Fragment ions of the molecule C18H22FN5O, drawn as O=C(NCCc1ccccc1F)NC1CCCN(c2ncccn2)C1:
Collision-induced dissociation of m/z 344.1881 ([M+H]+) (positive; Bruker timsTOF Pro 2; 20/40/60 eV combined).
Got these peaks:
+ [up to 5%]: 103.0551. ++ [5 to 30%]: 108.0567, 123.0615 [C8H8F+], 179.1303, 344.1894 [C18H23FN5O+]. +++ [over 30%]: 134.0720, 162.1038, 205.1092 [C10H13N4O+].
